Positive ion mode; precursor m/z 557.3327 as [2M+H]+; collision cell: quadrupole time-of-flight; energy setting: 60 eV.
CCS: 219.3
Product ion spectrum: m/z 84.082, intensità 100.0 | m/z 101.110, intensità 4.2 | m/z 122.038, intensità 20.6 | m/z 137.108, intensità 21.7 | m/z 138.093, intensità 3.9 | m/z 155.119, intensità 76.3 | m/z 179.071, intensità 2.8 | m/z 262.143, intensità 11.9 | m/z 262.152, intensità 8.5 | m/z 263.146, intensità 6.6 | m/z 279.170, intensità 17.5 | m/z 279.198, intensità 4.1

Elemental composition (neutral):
C15H22N2O3
Any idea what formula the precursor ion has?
C30H45N4O6+
Fragment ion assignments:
155.119 C8H15N2O+, 137.108 C8H13N2+, 122.038 C7H6O2+, 101.110 C5H13N2+, 84.082 C5H10N+
SMILES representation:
COc1ccccc1OCCC(=O)N1CCCC(N)C1
Compound:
1-(3-aminopiperidin-1-yl)-3-(2-methoxyphenoxy)propan-1-one
